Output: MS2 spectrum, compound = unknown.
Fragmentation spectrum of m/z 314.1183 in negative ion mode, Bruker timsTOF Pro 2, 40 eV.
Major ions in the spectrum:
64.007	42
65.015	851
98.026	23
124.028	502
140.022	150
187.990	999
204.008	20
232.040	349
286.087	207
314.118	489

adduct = [M-H]-
precursor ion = C13H20N3O4S-
fragments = 286.087 C11H16N3O4S-; 232.040 C7H10N3O4S-; 187.990 C5H4N2O4S-; 124.028 C5H4N2O2-; 65.015 C3HN2-; 64.007 C3N2-
formula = C13H21N3O4S
rdbe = 5
groups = ester; methoxy; sulfonamide; pyrazole
smiles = [nH]1nc(C(=O)OC)cc1S(=O)(=O)N(CC)C1CCCCC1
